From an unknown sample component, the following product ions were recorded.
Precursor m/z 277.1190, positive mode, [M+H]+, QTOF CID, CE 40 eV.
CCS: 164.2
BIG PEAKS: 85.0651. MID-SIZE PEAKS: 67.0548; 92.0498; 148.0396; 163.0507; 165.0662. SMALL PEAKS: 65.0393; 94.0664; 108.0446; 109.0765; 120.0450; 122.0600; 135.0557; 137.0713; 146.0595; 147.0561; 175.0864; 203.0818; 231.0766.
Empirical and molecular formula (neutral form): C14H16N2O4. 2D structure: O=C1COc2c(cccc2NC(=O)C2CCCCO2)N1.
